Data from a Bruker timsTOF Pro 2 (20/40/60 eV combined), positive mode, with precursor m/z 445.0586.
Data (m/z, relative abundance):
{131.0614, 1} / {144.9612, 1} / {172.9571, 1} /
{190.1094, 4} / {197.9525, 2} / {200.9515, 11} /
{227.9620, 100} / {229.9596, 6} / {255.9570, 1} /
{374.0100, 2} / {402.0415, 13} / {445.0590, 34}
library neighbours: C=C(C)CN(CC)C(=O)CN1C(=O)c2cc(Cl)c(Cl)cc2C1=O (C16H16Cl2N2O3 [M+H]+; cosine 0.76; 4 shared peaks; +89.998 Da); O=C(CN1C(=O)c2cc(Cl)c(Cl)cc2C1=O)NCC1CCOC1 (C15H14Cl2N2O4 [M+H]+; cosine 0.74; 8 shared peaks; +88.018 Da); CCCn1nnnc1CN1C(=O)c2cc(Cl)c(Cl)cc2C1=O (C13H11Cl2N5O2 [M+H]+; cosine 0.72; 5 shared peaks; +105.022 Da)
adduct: [M+H]+
neutral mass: 444.0504
candidate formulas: C19H14Cl2N6O3 (+2.0 ppm), C12H7F3N10O6 (+2.5 ppm), C16H11F3N4O8 (-3.5 ppm); 391 CHNOPSFCl formulas within 10 ppm
formula: C19H14Cl2N6O3
precursor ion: C19H15Cl2N6O3+
smiles: CCn1nnnc1-c1cccc(NC(=O)CN2C(=O)c3cc(Cl)c(Cl)cc3C2=O)c1
